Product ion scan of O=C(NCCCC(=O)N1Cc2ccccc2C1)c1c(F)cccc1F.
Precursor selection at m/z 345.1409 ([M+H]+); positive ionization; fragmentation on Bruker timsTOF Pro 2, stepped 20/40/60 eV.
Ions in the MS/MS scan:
87.0442 (5), 91.0546 (12, C7H7+), 93.0703 (4, C7H9+), 105.0702 (2, C8H9+), 113.0202 (10, C6H3F2+), 117.0580 (3), 118.0656 (8, C8H8N+), 119.0496 (8), 120.0814 (31), 128.0499 (2, C9H6N+), 141.0153 (100, C7H3F2O+), 146.0608 (46), 187.1238 (3), 188.1077 (69), 226.0682 (15, C11H10F2NO2+), 345.1418 (26, C19H19F2N2O2+)
CCS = 180.6
